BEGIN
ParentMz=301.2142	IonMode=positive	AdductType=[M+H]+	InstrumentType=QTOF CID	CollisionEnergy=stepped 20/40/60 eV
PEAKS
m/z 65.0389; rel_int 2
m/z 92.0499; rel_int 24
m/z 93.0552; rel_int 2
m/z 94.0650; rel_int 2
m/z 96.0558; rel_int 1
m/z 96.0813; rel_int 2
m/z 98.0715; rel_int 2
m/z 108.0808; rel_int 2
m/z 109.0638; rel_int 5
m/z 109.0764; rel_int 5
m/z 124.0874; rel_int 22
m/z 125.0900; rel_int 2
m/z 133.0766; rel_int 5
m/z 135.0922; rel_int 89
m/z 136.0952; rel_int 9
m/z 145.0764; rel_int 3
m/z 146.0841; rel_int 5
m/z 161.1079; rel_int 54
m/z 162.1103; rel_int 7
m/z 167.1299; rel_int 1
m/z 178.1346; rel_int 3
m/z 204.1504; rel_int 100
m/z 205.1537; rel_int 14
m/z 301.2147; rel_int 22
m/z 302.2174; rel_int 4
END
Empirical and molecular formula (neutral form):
C16H24N6
Molecular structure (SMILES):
CCc1n[nH]c(C(C)N2CCN(c3cc(C)ccn3)CC2)n1
